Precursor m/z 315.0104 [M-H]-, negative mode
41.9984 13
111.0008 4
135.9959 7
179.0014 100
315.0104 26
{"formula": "C14H9ClN4OS", "fragments": "135.9959 C7H3ClN-, 111.0008 C6H4Cl-, 41.9984 CNO-", "smiles": "O=C(Nc1nnc(-c2cccnc2)s1)c1ccc(Cl)cc1", "instrument": "Orbitrap ID-X, MSn scans merged into one pseudo-MS2", "collision_energy": "merged NCE 20/40/45/60"}
